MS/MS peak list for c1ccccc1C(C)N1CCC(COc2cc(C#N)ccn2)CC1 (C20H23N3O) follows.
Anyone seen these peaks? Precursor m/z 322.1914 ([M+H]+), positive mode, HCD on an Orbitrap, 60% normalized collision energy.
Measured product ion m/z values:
strong (>30%): 105.0695 98.0961
medium (5-30%): 79.0539
weak (<5%): 103.0539 95.0488
